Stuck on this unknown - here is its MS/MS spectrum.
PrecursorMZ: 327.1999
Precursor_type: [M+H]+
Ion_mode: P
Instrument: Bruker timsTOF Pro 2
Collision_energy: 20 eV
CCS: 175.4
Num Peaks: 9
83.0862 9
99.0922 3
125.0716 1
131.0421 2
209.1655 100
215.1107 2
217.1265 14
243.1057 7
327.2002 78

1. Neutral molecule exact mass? 326.1918
2. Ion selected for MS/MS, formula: C16H25F2N4O+
3. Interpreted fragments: 217.1265 C9H15F2N4+; 209.1655 C12H21N2O+; 83.0862 C6H11+
4. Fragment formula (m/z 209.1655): C12H21N2O+
5. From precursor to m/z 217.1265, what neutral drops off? C7H10O
6. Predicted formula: C16H24F2N4O
7. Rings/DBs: 6
8. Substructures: amide, tertiary amine, piperazine, imidazole
9. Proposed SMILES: C1CN(Cc2nccn2C(F)F)CCN1C(=O)C(C)(C)C1CC1
